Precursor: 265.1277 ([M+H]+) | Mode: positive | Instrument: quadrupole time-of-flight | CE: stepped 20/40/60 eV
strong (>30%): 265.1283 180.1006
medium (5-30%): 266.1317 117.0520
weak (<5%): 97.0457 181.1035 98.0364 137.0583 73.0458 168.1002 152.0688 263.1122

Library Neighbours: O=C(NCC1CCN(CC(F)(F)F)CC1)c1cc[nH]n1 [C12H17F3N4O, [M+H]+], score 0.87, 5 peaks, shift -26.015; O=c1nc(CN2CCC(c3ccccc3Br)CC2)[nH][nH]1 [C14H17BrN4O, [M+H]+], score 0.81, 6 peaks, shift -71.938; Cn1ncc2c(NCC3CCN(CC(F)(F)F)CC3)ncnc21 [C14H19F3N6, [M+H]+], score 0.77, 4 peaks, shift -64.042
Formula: C10H15F3N4O
Fragments: 180.1006 C8H13F3N+, 117.0520 C6H7F2+, 98.0364 C3H4N3O+
Smiles: O=c1nc(CN2CCCC(CC(F)(F)F)C2)[nH][nH]1
